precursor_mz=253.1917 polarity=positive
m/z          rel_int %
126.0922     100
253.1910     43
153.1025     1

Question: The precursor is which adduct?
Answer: [M+H-H2O]+
Question: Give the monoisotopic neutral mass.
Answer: 270.1943
Question: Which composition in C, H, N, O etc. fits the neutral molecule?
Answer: C14H26N2O3
Question: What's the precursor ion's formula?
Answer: C14H25N2O2+
Question: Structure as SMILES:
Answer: CCC(C(=O)NC(CO)CC(C)C)N1CCCC1=O
Question: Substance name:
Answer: N-(1-hydroxy-4-methylpentan-2-yl)-2-(2-oxopyrrolidin-1-yl)butanamide
Question: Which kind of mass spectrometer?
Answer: Bruker timsTOF Pro 2
Question: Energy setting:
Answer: 20 eV
Question: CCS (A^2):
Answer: 158.6
